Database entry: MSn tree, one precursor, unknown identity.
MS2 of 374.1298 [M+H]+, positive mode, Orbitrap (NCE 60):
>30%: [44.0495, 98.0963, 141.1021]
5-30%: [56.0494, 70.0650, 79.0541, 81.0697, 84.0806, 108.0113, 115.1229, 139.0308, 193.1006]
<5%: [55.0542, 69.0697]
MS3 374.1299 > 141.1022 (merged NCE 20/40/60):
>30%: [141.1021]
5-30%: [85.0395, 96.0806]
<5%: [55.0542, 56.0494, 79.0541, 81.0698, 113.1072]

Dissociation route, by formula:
C16H25ClN3O3S+ -(C9H12ClNO2S)-> C7H13N2O+
{"formula": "C16H24ClN3O3S", "smiles": "Clc1ccc(CCNC(=O)N2CCCCC2CNS(C)(=O)=O)cc1"}
